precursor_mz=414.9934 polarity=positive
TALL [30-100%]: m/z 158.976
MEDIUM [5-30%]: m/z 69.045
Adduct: [M+H]+
Formula: C18H14Cl4N2O
Precursor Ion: C18H15Cl4N2O+
Fragments: 158.976 C7H5Cl2+; 69.045 C3H5N2+
Rdbe: 11
Class: Benzylethers
Smiles: Clc1ccc(COC(Cn2ccnc2)c2ccc(Cl)cc2Cl)c(Cl)c1
Name: Miconazole
Instrument: Orbitrap ID-X
Collision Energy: NCE 45
